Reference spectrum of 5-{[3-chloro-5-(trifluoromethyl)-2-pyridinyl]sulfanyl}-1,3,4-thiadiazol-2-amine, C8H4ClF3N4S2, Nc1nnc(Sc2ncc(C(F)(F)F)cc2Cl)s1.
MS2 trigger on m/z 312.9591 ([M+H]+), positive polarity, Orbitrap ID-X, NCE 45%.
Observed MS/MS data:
30-100%: 75.0007 / 212.9619 / 237.0148 / 270.9374 | 5-30%: 43.0289 / 59.9899 / 181.9976 / 196.0007
